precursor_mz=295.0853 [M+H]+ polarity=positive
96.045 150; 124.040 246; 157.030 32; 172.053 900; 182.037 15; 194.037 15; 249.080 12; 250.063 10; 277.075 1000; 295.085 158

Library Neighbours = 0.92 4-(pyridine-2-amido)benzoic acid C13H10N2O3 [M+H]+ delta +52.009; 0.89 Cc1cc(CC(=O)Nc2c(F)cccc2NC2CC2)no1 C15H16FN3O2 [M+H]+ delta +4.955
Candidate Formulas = C14H15ClN2O3 (+3.1 ppm), C12H11FN4O4 (+5.4 ppm), C14H18Cl2F2 (+9.0 ppm); 50 CHNOPSFCl formulas within 10 ppm
Formula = C14H15ClN2O3
Precursor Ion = C14H16ClN2O3+
Fragments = 277.075 C14H14ClN2O2+, 172.053 C8H11ClNO+, 157.030 C10H5O2+, 124.040 C6H6NO2+, 96.045 C5H6NO+
Neutral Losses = H2O (water) to 277.075
Groups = amide, methoxy, benzene ring, aryl chloride
Smiles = Cc1cc(CC(=O)Nc2cc(C)c(Cl)cc2OC)no1
Instrument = Bruker timsTOF Pro 2
Collision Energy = 20 eV
Ccs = 167.7
